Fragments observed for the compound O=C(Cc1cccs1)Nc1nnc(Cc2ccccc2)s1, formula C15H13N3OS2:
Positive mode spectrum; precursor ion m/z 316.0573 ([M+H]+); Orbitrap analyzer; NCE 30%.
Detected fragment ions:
{"mz_array": [97.0105,114.0119,125.0054,192.0589,218.0382,316.0572], "intensity_array": [8,5,6,100,30,25]}
